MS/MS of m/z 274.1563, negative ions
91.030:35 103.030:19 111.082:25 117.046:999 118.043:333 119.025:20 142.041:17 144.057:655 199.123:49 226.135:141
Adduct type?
[M-H]-
Which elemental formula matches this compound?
C15H21N3O2
Output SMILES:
N#Cc1ccc(NC(CO)C(O)C2CCCCC2)nc1
Compound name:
6-[(1-cyclohexyl-1,3-dihydroxypropan-2-yl)amino]pyridine-3-carbonitrile
Instrument:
Bruker timsTOF Pro 2
Energy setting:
40 eV
Collision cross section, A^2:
169.2
